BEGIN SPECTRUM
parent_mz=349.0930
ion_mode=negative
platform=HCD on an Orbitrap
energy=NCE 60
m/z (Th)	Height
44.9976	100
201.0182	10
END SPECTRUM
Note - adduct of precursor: [M+HCOO]-
Based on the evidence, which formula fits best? C16H16O6
Parent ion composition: C17H17O8-
Calc. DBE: 9
What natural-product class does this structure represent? Shikimates and Phenylpropanoids > Coumarins > Furocoumarins
Identify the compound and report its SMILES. CC(C)(O)C(O)COc1c2ccoc2cc2oc(=O)ccc12
Compound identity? Oxypeucedanin
Natural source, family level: Apiaceae
